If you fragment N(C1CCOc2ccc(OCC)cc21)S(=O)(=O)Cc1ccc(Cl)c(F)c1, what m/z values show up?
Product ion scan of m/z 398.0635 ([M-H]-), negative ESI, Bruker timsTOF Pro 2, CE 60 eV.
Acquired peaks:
63.9618 5 O2S-
77.9654 9 NO2S-
108.0212 6
128.9908 7 C6H3ClF-
133.0169 61
134.0243 67
135.0324 100
143.0070 38 C7H5ClF-
161.0491 4
Ion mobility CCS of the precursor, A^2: 187.7
